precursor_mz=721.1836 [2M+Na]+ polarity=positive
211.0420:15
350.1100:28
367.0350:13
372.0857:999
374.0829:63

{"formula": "C15H18F3NO3S", "instrument": "Bruker timsTOF Pro 2", "collision_energy": "stepped 20/40/60 eV", "ccs": "245.4"}
